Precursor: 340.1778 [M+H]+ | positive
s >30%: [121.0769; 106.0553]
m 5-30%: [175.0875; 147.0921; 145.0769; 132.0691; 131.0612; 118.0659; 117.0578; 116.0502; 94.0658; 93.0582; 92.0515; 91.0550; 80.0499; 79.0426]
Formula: C18H21N5O2
Precursor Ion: C18H22N5O2+
Fragments: 175.0875 C10H11N2O+, 147.0921 C9H11N2+, 132.0691 C8H8N2+, 131.0612 C8H7N2+, 121.0769 C7H9N2+, 118.0659 C8H8N+, 117.0578 C8H7N+, 94.0658 C6H8N+
Smiles: CN(C)c1ccnc(C(=O)NC2CC(=O)N(C)C2c2cccnc2)c1
Instrument: Bruker timsTOF Pro 2
Collision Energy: 60 eV
Ccs: 190.3
